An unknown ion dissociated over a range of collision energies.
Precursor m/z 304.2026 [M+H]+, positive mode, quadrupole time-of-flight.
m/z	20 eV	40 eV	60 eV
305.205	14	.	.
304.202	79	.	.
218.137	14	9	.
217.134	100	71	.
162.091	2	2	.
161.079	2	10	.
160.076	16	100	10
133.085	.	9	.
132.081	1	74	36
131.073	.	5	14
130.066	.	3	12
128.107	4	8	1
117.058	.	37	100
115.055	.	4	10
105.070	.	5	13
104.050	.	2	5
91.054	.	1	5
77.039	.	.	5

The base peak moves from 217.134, C13H17N2O+, at the lowest energy to 117.058, C8H7N+, at the highest.
1. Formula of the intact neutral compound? C17H25N3O2
2. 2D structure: Cc1nc(C2CC2)ccc1C(=O)NC(C)CN1CCOCC1
